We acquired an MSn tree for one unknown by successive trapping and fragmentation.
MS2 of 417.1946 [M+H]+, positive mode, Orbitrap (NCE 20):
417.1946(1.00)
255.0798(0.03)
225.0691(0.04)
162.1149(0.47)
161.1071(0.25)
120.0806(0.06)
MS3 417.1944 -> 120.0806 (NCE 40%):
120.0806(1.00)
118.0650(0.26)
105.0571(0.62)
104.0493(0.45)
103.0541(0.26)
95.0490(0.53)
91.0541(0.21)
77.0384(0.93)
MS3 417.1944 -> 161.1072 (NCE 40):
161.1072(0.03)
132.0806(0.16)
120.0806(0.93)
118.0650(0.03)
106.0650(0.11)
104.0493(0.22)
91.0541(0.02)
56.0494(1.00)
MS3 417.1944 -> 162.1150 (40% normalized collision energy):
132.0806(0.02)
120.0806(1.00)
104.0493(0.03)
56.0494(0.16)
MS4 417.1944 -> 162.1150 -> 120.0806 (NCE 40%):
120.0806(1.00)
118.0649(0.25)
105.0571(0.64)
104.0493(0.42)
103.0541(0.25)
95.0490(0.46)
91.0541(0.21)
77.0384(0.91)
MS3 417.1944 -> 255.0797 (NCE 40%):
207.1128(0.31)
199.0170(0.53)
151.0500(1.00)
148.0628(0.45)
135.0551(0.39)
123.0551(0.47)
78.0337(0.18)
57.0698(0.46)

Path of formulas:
C21H29N4O3S+ -(C13H19N3O3S)-> C8H10N+
C21H29N4O3S+ -(C11H16N2O3S)-> C10H13N2+
C21H29N4O3S+ -(C11H15N2O3S)-> C10H14N2+ -(C2H4N)-> C8H10N+
C21H29N4O3S+ -(C10H14N2)-> C11H15N2O3S+
1. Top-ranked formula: C21H28N4O3S
2. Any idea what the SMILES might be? CC(C)CN1CCn2cc(S(=O)(=O)N3CCN(c4ccccc4)CC3)cc2C1=O
3. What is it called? 2-(2-METHYLPROPYL)-7-[(4-PHENYLPIPERAZIN-1-YL)SULFONYL]-1H,2H,3H,4H-PYRROLO[1,2-A]PYRAZIN-1-ONE
